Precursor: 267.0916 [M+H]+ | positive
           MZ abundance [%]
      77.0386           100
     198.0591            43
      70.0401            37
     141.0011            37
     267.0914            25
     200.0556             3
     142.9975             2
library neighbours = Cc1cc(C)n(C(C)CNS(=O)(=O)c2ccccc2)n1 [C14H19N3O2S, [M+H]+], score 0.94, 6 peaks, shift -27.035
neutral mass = 266.0837
formula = C11H14N4O2S
fragments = 198.0591 C9H12NO2S+; 77.0386 C6H5+; 70.0401 C2H4N3+
smiles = CC(Cn1cncn1)NS(=O)(=O)c1ccccc1
instrument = Bruker timsTOF Pro 2
collision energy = 20/40/60 eV combined
ccs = 155.8
